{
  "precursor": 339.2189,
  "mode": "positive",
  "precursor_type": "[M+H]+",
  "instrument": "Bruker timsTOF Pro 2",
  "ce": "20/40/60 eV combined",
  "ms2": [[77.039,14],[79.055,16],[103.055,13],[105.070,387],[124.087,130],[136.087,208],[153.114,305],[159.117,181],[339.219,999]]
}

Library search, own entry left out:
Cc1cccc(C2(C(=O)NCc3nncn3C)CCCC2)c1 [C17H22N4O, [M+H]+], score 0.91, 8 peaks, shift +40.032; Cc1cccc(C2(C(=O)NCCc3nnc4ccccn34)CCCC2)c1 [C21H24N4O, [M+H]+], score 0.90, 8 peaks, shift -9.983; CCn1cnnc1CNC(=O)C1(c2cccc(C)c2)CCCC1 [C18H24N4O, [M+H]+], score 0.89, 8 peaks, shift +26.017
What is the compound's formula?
C20H26N4O
Formula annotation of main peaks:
159.117 C12H15+, 153.114 C7H13N4+, 136.087 C7H10N3+, 124.087 C6H10N3+, 105.070 C8H9+
Substructures:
amide, benzene ring
Best-matching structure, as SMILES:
c1(C)cccc(C2(C(=O)NCc3nnc4n3CCCC4)CCCC2)c1
